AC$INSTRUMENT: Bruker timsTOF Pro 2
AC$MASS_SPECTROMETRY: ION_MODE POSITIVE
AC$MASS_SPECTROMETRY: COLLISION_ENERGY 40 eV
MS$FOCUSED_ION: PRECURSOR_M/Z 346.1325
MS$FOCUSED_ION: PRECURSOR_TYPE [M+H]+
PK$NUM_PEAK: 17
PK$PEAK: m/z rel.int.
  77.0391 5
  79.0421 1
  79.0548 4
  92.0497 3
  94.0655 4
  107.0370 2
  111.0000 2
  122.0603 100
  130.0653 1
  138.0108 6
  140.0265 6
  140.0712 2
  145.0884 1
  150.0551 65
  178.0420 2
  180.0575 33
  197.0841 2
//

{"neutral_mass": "345.1244", "formula": "C18H20ClN3O2", "groups": "amide, methoxy, aniline nitrogen, benzene ring, pyridine, pyrrolidine, aryl chloride", "smiles": "COc1cccc(CC(=O)NC2CCN(c3ccc(Cl)cc3)C2)n1"}
